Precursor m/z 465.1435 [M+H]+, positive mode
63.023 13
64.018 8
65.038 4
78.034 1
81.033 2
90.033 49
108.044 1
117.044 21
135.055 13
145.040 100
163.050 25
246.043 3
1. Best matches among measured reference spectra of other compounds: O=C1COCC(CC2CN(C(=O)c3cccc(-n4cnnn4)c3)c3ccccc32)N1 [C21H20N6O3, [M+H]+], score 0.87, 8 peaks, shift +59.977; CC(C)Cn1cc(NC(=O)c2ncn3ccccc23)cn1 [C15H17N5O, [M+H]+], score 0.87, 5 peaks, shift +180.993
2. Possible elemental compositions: C23H21ClN6O3 (-0.3 ppm), C22H31Cl2FO3S (+1.6 ppm), C21H31ClFO4PS (+1.9 ppm), C12H22F6N4O8 (+4.4 ppm), C13H28Cl2FN8O3P (-4.5 ppm); 168 CHNOPSFCl formulas within 5 ppm
3. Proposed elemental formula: C23H21ClN6O3
4. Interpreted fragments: 163.050 C8H7N2O2+, 145.040 C8H5N2O+, 135.055 C7H7N2O+, 117.044 C7H5N2+, 63.023 C5H3+
5. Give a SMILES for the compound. COCCOc1nc(-c2ccc(Cl)nc2)nc2c1CN(C(=O)c1ncn3ccccc13)CC2
6. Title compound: THPP-1
7. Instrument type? Orbitrap ID-X, MSn scans merged into one pseudo-MS2
8. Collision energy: stepped or merged NCE 20/30/40/60
